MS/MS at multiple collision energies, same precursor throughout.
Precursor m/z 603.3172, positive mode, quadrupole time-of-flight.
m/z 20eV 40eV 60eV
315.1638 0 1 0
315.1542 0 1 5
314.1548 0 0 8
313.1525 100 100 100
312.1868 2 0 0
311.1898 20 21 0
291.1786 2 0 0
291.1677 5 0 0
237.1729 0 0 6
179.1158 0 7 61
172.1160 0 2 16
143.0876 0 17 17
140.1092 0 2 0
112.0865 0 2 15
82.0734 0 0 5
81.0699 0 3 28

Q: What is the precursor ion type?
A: [2M+Na]+
Q: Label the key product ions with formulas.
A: 313.1525 C16H22N2NaO3+, 179.1158 C8H16N2NaO+, 81.0699 C6H9+
Q: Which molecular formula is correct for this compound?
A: C16H22N2O3
Q: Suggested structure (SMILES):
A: CC(CCN1CCCC1=O)NC(=O)Cc1ccccc1O
Q: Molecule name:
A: 2-(2-hydroxyphenyl)-N-[4-(2-oxopyrrolidin-1-yl)butan-2-yl]acetamide
